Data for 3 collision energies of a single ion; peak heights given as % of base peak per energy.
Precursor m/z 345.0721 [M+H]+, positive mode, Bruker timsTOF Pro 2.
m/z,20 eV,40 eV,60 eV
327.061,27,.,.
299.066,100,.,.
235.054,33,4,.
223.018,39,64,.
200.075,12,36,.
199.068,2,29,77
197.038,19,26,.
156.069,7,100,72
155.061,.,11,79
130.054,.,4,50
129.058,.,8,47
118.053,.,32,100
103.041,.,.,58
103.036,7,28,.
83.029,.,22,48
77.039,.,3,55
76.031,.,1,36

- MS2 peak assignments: 327.061 C14H13F2N2O3S+; 299.066 C13H13F2N2O2S+; 197.038 C8H9N2O2S+; 155.061 C7H8FN2O+; 103.036 C5H5F2+; 83.029 C5H4F+; 77.039 C6H5+; 76.031 C6H4+
- Predicted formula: C14H14F2N2O4S
- Exam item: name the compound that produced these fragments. 1-{difluoro[3-(4-methanesulfonylphenyl)-1,2,4-oxadiazol-5-yl]methyl}cyclobutan-1-ol
- What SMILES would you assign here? C(F)(F)(c1nc(-c2ccc(S(C)(=O)=O)cc2)no1)C1(O)CCC1
